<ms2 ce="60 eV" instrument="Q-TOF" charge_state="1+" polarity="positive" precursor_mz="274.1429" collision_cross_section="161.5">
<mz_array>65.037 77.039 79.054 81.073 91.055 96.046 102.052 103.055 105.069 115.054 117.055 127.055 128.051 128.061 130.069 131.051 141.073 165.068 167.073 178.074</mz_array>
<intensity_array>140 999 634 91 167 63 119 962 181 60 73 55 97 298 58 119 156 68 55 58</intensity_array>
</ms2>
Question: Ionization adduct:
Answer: [M+H]+
Question: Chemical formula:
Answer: C16H19NO3
Question: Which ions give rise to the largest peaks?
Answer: 131.051 C9H7O+, 128.051 C9H6N+, 105.069 C8H9+, 103.055 C8H7+, 91.055 C7H7+, 79.054 C6H7+, 77.039 C6H5+, 65.037 C5H5+
Question: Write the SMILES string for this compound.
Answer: O=C(O)c1cccc(CCNC(=O)C2CC2C2CC2)c1
